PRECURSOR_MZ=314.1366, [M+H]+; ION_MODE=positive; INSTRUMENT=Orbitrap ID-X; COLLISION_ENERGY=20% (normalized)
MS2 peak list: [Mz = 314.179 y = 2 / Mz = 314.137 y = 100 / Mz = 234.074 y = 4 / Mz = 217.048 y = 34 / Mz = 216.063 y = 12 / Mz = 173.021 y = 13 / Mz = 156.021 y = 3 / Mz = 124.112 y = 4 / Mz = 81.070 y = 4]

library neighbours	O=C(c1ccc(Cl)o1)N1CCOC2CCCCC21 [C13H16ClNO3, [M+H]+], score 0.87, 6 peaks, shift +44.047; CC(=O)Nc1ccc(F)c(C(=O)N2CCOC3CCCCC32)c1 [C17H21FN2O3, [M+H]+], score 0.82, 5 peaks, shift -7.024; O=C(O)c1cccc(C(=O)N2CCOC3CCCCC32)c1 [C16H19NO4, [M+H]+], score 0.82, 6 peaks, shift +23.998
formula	C16H18F3NO2
smiles	O=C(c1ccc(C(F)(F)F)cc1)N1CCOC2CCCCC21
